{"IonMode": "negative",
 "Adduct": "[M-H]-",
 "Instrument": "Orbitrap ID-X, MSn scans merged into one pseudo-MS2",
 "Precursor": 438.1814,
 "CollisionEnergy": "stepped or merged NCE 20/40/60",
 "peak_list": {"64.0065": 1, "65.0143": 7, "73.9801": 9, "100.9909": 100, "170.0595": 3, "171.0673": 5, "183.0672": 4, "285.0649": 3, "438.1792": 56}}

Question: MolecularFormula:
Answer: C22H26ClN7O
Question: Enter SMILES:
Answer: C1(C(=O)N2CCCC2)CCCN(c2ccc3[nH]c(C4(n5cc(Cl)cn5)CC4)nc3n2)C1
